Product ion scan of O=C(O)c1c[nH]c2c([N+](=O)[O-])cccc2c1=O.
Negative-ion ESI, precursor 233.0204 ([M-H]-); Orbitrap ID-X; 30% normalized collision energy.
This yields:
MINOR, ≤ 5 % | 131.038
MODERATE, 5–30 % | 143.038 [C9H5NO-] / 233.020 [C10H5N2O5-]
MAJOR, > 30 % | 159.033 [C9H5NO2-] / 189.030 [C9H5N2O3-]
